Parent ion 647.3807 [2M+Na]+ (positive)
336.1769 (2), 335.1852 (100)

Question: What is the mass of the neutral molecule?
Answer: 312.1950
Question: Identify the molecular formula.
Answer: C18H24N4O
Question: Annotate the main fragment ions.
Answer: 335.1852 C18H24N4NaO+
Question: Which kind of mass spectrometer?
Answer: Bruker timsTOF Pro 2
Question: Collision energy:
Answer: stepped 20/40/60 eV
Question: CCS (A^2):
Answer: 263.6
